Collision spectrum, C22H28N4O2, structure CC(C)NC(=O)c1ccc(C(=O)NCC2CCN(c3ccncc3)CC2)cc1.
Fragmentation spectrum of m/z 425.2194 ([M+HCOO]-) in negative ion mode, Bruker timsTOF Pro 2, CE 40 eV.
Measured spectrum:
{"peak_list": [[93.047, 8], [120.044, 6], [162.093, 65], [173.108, 7], [205.099, 100], [379.214, 93]]}
Collision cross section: 219.4
